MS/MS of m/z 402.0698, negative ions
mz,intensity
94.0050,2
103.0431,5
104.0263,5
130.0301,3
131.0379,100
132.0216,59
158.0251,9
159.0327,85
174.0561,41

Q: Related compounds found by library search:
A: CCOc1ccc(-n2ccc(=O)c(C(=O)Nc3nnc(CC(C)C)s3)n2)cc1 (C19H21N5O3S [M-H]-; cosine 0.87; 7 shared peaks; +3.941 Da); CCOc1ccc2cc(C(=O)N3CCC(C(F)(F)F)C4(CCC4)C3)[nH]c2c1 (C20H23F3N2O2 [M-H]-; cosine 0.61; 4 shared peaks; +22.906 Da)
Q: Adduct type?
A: [M-H]-
Q: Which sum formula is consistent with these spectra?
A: C17H17N5O3S2
Q: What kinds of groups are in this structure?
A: amide; methoxy; thioether; benzene ring
Q: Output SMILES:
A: CCCSc1nnc(NC(=O)c2nn(-c3ccc(OC)cc3)ccc2=O)s1
Q: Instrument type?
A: Bruker timsTOF Pro 2
Q: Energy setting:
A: 60 eV
Q: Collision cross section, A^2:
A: 210.0
